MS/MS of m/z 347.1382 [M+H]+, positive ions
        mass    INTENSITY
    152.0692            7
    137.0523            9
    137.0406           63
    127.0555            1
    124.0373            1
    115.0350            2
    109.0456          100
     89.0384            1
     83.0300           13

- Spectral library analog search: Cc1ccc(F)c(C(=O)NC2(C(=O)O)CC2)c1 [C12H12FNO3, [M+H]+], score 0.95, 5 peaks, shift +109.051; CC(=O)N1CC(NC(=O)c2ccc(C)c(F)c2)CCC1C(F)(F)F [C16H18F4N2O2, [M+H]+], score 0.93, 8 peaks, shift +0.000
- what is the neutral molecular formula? C16H18F4N2O2
- Annotate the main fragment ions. 152.0692 C6H9F3N+
- Which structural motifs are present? amide; benzene ring; piperidine; trifluoromethyl; aryl fluoride
- What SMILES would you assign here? CC(=O)N1CC(NC(=O)c2ccc(F)c(C)c2)CCC1C(F)(F)F
- Molecule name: N-[1-acetyl-6-(trifluoromethyl)piperidin-3-yl]-4-fluoro-3-methylbenzamide
- Instrument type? Bruker timsTOF Pro 2
- Which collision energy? 60 eV
- Collision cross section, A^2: 174.4
